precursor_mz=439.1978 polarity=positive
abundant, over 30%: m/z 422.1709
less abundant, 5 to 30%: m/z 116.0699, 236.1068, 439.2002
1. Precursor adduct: [M+H]+
2. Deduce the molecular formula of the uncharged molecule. C23H26N4O5
3. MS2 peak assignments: 422.1709 C23H24N3O5+; 236.1068 C16H14NO+; 116.0699 C5H10NO2+
4. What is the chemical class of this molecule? Carboxylic acids and derivatives / Amino acids, peptides, and analogues
5. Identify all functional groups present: carboxylic acid; amide; urea; benzene ring; indole
6. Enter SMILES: NC(=O)NCCCC(NC(=O)Cn1ccc2ccc(OCc3ccccc3)cc21)C(=O)O
7. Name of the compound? EiM08-12174
8. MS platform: Orbitrap ID-X
9. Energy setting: NCE 15%
